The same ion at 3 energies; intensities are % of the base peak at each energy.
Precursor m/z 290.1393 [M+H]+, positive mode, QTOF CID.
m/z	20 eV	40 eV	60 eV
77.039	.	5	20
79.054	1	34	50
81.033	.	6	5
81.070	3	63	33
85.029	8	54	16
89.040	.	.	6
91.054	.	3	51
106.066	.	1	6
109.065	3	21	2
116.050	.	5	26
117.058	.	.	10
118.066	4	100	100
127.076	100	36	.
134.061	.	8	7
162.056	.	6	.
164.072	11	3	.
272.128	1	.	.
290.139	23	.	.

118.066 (C8H8N+) becomes the base peak at high energy, while 127.076 (C7H11O2+) holds that role at low energy.
Annotated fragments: 164.072 C9H10NO2+; 127.076 C7H11O2+; 118.066 C8H8N+; 117.058 C8H7N+; 116.050 C8H6N+; 109.065 C7H9O+; 91.054 C7H7+; 85.029 C4H5O2+
Top-ranked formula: C16H19NO4
Tentative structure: O=C(O)C1CN(C(=O)CCC2CCCO2)c2ccccc21
Chemical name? 1-[3-(oxolan-2-yl)propanoyl]-2,3-dihydro-1H-indole-3-carboxylic acid
